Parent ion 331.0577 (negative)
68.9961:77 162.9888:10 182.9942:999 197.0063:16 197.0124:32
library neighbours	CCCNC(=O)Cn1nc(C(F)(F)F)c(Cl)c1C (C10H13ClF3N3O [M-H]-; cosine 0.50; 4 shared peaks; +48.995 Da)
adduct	[M-H]-
neutral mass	332.0652
formula	C13H12ClF3N4O
rdbe	8
smiles	Cc1c(Cl)c(C(F)(F)F)nn1CC(=O)NCc1cccnc1
instrument	Bruker timsTOF Pro 2
collision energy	40 eV
ccs	170.4
